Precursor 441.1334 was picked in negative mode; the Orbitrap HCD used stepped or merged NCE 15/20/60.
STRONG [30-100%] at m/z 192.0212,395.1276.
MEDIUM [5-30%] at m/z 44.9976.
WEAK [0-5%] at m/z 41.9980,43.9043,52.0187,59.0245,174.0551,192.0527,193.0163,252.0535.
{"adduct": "[M+HCOO]-", "fragments": "395.1276 C21H20ClN4O2-, 252.0535 C11H11ClN3O2-, 59.0245 CH3N2O-", "formula": "C21H21ClN4O2", "rdbe": "13", "groups": "lactam; urea; benzene ring; indole; aryl chloride", "smiles": "N(C(=O)NCc1ccc2[nH]c(C)cc2c1)C1CC(=O)N(c2ccc(Cl)cc2)C1"}
